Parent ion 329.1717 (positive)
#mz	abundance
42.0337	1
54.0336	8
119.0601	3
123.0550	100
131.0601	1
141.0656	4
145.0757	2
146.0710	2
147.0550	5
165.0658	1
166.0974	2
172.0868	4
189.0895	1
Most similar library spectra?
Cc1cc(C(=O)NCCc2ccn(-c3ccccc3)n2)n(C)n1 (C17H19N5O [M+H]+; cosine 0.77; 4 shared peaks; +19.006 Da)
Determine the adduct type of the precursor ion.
[M+H]+
Top-ranked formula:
C16H20N6O2
Annotate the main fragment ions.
172.0868 C10H10N3+, 147.0550 C8H7N2O+, 123.0550 C6H7N2O+, 54.0336 C3H4N+
Structural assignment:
n1cccc(C(N)=O)c1N1CCN(C(=O)c2cc(C)nn2C)CC1
Instrument:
Orbitrap ID-X
Which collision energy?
60% (normalized)
